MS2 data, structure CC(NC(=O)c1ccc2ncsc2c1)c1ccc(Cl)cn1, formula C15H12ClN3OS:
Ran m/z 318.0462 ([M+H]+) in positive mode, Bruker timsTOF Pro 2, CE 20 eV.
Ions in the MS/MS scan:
318.0463	33	C15H13ClN3OS+
300.0362	3	C15H11ClN3S+
179.0279	10	C8H7N2OS+
162.0013	100	C8H4NOS+
140.0266	50	C7H7ClN+
